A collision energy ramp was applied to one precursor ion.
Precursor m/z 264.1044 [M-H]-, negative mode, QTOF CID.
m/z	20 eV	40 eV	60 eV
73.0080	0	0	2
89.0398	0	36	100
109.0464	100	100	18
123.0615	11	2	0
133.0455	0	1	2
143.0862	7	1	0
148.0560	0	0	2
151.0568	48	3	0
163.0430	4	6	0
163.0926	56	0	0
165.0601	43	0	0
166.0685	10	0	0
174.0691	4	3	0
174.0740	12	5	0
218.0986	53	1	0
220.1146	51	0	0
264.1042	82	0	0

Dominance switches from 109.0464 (C7H6F-) to 89.0398 (C7H5-) across the collision energy range.
{"fragments": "220.1146 C13H15FNO-; 218.0986 C13H13FNO-; 174.0740 C11H9FN-; 166.0685 C9H9FNO-; 165.0601 C9H8FNO-; 151.0568 C9H8FO-; 109.0464 C7H6F-; 89.0398 C7H5-", "formula": "C14H16FNO3", "smiles": "Cc1ccc(C(=O)N(CC(=O)O)CC2CC2)cc1F"}
